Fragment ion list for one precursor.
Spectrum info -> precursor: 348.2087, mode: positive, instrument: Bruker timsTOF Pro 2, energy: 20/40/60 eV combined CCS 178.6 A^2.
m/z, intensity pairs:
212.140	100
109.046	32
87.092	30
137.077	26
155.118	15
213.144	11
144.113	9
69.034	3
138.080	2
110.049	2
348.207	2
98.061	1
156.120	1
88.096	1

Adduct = [M+H]+
Neutral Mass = 347.2009
Diagnostic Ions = 109.046 = fluorobenzyl
Formula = C19H26FN3O2
Rdbe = 8
Groups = amide, secondary amine, benzene ring, piperazine, aryl fluoride
Smiles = CC(C)(NCC(=O)N1CCN(C(=O)C2CC2)CC1)c1cccc(F)c1
